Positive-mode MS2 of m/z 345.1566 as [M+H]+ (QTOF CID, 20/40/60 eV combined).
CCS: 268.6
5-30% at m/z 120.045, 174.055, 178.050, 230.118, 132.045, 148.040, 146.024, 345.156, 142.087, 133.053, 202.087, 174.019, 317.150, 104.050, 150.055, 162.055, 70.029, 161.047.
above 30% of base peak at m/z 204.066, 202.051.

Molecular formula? C17H20N4O4. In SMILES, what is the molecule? CCC1CN(C(=O)c2cn(-c3ccc4c(c3)OCCO4)nn2)CCO1. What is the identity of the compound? 4-[1-(2,3-dihydro-1,4-benzodioxin-6-yl)-1H-1,2,3-triazole-4-carbonyl]-2-ethylmorpholine.
